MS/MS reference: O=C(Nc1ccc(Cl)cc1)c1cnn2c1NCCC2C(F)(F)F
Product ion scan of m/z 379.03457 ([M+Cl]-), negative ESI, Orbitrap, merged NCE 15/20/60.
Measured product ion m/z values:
> 30 %: [343.05766]
5–30 %: [94.04050 120.05608 126.01096 170.05283 247.03836]
≤ 5 %: [41.99804 65.01395 68.99518 150.04671 156.01996 196.03200]
